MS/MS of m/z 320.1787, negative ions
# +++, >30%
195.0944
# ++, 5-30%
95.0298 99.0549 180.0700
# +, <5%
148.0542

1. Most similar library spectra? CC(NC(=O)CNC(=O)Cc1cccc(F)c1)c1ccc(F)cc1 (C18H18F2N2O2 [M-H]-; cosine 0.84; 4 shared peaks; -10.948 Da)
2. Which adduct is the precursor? [M-H]-
3. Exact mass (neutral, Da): 321.1853
4. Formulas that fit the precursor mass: C10H24FN9S (+0.1 ppm), C17H24FN3O2 (+2.2 ppm), C15H29FNO3P (-2.9 ppm); 18 CHNOPSFCl formulas within 10 ppm
5. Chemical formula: C17H24FN3O2
6. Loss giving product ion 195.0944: C7H11NO
7. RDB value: 7
8. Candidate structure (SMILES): CC(NC(=O)CNC(=O)CN1CCCC1C)c1ccc(F)cc1
9. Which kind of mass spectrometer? Bruker timsTOF Pro 2
10. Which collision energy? 40 eV
11. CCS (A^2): 180.2
